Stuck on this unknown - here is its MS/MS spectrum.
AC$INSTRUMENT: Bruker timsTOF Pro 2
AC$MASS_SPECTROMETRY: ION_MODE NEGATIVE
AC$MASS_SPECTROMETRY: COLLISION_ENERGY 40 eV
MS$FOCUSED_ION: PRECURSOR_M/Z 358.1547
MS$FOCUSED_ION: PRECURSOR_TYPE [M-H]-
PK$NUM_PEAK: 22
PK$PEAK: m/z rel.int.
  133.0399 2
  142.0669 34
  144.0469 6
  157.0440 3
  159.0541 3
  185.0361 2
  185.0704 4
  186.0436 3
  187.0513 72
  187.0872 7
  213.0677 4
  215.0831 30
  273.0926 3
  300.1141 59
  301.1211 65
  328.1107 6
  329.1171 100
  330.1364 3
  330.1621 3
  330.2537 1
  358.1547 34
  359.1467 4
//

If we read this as [M-H]-, the neutral should be 358.1547 + 1.0073 = 359.1620 Da.
formula_candidates=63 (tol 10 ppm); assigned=C22H21N3O2; error=-3.9 ppm; rdbe=14
Proposed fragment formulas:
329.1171 C20H15N3O2-, loss of C2H5
300.1141 C19H14N3O-, loss of C3H6O
215.0831 C12H11N2O2-, loss of C10H9N
187.0513 C10H7N2O2-, loss of C12H13N
142.0669 C10H8N-, loss of C12H12N2O2
Name: N-(1-ethyl-2-oxo-1,2,3,4-tetrahydroquinolin-6-yl)-2-methylquinoline-6-carboxamide; Formula: C22H21N3O2; SMILES: CCN1C(=O)CCc2cc(NC(=O)c3ccc4nc(C)ccc4c3)ccc21
